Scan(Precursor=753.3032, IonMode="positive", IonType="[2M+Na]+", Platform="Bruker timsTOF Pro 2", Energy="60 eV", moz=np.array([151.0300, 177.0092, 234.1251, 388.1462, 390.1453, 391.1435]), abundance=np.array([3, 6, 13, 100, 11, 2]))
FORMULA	C21H23N3OS
FRAGMENTS	388.1462 C21H23N3NaOS+, 234.1251 C15H17NNa+, 177.0092 C6H6N2NaOS+
NAME	1-(3,3-diphenylpropyl)-3-[(4-methyl-1,3-thiazol-2-yl)methyl]urea
SMILES	Cc1csc(CNC(=O)NCCC(c2ccccc2)c2ccccc2)n1
